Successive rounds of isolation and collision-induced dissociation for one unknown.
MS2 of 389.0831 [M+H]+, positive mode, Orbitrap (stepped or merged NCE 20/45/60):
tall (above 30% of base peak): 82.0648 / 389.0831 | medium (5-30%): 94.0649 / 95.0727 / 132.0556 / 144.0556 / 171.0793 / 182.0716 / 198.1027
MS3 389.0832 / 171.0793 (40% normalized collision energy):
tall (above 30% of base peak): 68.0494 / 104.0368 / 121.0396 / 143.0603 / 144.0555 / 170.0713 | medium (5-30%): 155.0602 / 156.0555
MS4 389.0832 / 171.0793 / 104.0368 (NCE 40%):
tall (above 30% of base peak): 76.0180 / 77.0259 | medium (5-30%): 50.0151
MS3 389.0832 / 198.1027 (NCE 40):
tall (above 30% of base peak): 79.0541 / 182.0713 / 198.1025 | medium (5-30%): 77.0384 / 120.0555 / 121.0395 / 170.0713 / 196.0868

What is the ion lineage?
C18H18ClN4O2S+, minus C8H9ClNO2S gives C10H9N3+, minus C4H5N gives C6H4N2+
C18H18ClN4O2S+, minus C6H6ClNO2S gives C12H12N3+
{"formula": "C18H17ClN4O2S", "smiles": "N#Cc1ccc(N2CC3CCN(S(=O)(=O)c4ccccc4Cl)C3C2)nc1", "name": "6-[1-(2-chlorobenzenesulfonyl)-octahydropyrrolo[2,3-c]pyrrol-5-yl]pyridine-3-carbonitrile"}
